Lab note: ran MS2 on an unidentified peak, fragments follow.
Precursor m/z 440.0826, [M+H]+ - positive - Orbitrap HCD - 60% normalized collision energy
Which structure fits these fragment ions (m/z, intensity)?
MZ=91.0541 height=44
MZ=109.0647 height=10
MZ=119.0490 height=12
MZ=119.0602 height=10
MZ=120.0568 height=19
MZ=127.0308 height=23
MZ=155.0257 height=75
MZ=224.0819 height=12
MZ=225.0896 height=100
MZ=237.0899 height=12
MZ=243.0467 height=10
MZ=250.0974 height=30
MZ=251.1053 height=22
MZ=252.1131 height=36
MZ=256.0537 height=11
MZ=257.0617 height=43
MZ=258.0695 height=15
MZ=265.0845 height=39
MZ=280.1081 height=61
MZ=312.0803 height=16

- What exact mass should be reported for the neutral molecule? 439.0757
- What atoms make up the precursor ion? C22H19ClN3O3S+
- Which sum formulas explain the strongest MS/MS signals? 280.1081 C16H14N3O2+, 155.0257 C8H8ClO+, 91.0541 C7H7+
- Assign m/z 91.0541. C7H7+
- Fragment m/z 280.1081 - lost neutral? C6H5ClOS
- Predicted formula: C22H18ClN3O3S
- Calculate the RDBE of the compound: 15
- Detected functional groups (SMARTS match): amide, lactam, benzene ring, pyridine, aryl chloride
- Give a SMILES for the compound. CC(Oc1cccc(Cl)c1)C(=O)Nc1ccc2c(c1)Sc1ncccc1C(=O)N2C
